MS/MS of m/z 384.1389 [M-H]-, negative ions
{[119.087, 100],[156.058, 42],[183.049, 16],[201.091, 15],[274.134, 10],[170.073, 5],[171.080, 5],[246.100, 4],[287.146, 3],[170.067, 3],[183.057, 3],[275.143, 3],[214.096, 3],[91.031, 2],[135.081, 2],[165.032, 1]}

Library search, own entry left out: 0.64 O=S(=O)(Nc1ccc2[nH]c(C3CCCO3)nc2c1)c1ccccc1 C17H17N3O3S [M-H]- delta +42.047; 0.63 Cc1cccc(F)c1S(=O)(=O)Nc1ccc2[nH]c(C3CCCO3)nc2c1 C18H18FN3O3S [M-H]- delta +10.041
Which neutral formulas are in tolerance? C20H23N3O3S (+0.4 ppm), C17H21F2N3O5 (+3.2 ppm), C17H30ClF2NS2 (-3.8 ppm), C11H23N5O10 (+4.4 ppm), C13H25F5NO4P (+5.3 ppm); 101 CHNOPSFCl formulas within 10 ppm
Molecular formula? C20H23N3O3S
What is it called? 2,4,6-trimethyl-N-[2-(oxolan-2-yl)-1H-1,3-benzodiazol-5-yl]benzene-1-sulfonamide
Top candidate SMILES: Cc1cc(C)c(S(=O)(=O)Nc2ccc3[nH]c(C4CCCO4)nc3c2)c(C)c1
Instrument: Bruker timsTOF Pro 2
CE: 60 eV
CCS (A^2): 194.2
